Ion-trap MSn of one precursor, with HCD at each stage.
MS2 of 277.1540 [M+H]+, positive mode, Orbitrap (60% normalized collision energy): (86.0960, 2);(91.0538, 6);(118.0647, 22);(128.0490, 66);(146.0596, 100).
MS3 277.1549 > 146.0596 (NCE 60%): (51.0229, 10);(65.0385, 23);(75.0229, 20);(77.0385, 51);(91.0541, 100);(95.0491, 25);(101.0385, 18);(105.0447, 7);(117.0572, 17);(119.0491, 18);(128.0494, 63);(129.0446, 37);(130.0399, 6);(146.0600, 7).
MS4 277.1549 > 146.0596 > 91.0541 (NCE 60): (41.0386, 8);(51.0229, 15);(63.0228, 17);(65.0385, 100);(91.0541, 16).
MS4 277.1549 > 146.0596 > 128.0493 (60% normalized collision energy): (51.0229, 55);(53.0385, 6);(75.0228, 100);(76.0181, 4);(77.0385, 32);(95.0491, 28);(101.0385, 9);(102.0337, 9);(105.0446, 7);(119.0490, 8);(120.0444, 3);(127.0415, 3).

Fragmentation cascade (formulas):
C15H21N2O3+ -(C6H13NO2)-> C9H8NO+ -(C2HNO)-> C7H7+
C15H21N2O3+ -(C6H13NO2)-> C9H8NO+ -(H2O)-> C9H6N+
- What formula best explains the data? C15H20N2O3
- Give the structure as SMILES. CC(C)CC(NC(=O)N1CCc2ccccc21)C(=O)O
- Identified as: (Indoline-1-carbonyl)-L-leucine
